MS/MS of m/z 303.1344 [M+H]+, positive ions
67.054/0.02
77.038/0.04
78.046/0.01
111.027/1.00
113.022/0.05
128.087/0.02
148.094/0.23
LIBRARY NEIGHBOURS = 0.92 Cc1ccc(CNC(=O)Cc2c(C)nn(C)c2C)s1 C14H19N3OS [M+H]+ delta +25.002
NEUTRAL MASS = 302.1264
FORMULA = C14H20F2N2OS
FRAGMENTS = 148.094 C7H12F2N+; 111.027 C6H7S+
RDBE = 5
SMILES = Cc1ccsc1CNC(=O)CN1CCC(F)(F)C(C)C1
INSTRUMENT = Bruker timsTOF Pro 2
COLLISION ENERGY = 40 eV
CCS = 172.5
